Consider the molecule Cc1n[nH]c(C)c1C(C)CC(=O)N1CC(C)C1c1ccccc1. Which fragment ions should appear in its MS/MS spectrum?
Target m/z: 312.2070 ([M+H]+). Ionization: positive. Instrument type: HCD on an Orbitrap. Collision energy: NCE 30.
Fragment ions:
strong (>30%): 123.0914 [C7H11N2+] 165.1023 [C9H13N2O+]
medium (5-30%): 131.0854 [C10H11+]
weak (<5%): 148.1120 [C10H14N+] 194.1292 [C10H16N3O+] 197.0709
